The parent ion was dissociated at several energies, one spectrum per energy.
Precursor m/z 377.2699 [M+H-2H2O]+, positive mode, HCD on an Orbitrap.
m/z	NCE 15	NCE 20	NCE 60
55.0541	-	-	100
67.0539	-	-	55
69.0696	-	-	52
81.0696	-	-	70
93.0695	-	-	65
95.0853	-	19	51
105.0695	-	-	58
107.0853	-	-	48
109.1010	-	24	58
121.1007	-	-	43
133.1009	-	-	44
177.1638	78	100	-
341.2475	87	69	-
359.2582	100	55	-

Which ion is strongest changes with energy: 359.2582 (C23H35O3+) at the low end, 55.0541 (C4H7+) at the high end.
formula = C23H40O6
smiles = CC(=CC(C)CC(CO)CC(C)CC(C)C(C)O)C=C(CC(C)C(=O)O)C(=O)O
name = (2Z)-2-[(E)-11-hydroxy-6-(hydroxymethyl)-2,4,8,10-tetramethyldodec-2-enylidene]-4-methylpentanedioic acid
